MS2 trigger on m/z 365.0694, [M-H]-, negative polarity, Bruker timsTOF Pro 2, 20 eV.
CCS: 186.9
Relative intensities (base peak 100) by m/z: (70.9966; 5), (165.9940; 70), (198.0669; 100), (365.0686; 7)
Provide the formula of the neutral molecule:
C16H13F3N4OS
What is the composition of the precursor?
C16H12F3N4OS-
Assign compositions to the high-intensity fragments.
198.0669 C11H8N3O-; 165.9940 C5H3F3NS-
Any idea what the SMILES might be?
Cc1nc(C(F)(F)F)sc1C(=O)NCc1ccc(-c2ccn[nH]2)cc1
Name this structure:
4-methyl-N-{[4-(1H-pyrazol-5-yl)phenyl]methyl}-2-(trifluoromethyl)-1,3-thiazole-5-carboxamide
